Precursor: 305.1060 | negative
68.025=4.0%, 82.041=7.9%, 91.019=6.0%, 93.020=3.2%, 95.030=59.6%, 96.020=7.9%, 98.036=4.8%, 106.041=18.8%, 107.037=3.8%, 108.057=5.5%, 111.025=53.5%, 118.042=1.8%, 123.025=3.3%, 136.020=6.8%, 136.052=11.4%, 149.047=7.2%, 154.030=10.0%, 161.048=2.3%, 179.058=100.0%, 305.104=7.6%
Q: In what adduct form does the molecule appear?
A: [M-H]-
Q: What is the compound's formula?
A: C14H15FN4O3
Q: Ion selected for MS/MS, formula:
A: C14H14FN4O3-
Q: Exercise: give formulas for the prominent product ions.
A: 179.058 C7H7N4O2-; 149.047 C6H5N4O-; 136.052 C6H6N3O-; 111.025 C6H4FO-; 106.041 C5H4N3-; 96.020 C3H2N3O-; 95.030 C6H4F-; 82.041 C3H4N3-
Q: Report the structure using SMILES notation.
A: COc1ccc(F)cc1C(=O)NC1CCOC1c1ncn[nH]1
Q: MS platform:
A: Bruker timsTOF Pro 2
Q: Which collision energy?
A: 40 eV
Q: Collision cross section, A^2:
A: 177.1
